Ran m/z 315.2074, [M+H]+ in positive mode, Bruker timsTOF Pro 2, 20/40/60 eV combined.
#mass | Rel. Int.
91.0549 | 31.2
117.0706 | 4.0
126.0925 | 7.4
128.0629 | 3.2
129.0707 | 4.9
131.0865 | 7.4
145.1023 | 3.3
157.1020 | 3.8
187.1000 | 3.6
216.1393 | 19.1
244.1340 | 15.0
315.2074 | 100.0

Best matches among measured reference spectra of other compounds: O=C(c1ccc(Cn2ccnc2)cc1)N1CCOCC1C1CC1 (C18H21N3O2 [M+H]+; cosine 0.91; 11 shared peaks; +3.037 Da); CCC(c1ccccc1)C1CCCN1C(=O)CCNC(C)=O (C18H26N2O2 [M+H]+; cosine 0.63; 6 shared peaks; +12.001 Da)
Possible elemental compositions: C10H28FN6O2P (+1.9 ppm), C19H26N2O2 (+2.2 ppm), C16H30N2O2S (-8.5 ppm); 18 CHNOPSFCl formulas within 10 ppm
What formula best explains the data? C19H26N2O2
Major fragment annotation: 244.1340 C15H18NO2+, 216.1393 C14H18NO+, 131.0865 C10H11+, 126.0925 C7H12NO+, 91.0549 C7H7+
What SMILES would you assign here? O=C(c1ccc(CN2CCCC2)cc1)N1CCOCC1C1CC1
Compound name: 3-cyclopropyl-4-{4-[(pyrrolidin-1-yl)methyl]benzoyl}morpholine
